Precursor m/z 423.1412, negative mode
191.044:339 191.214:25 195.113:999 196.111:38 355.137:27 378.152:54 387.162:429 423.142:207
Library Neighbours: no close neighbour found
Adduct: [M+Cl]-
Formula: C17H23F3N4O3
Precursor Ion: C17H23ClF3N4O3-
Groups: amide; methoxy; urea; pyridine; trifluoromethyl
Smiles: COc1cc(C(F)(F)F)ncc1NC(=O)NCCC(=O)NC1CCCCC1
Instrument: Bruker timsTOF Pro 2
Collision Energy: 20 eV
Ccs: 192.9
